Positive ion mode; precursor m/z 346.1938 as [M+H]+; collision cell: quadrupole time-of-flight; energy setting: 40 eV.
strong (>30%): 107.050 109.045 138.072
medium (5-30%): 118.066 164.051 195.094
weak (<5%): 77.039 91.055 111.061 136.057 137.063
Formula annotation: C19H24FN3O2
Suggested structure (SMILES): CN(C)Cc1ccc(CNC(=O)N(C)Cc2ccc(O)cc2)cc1F
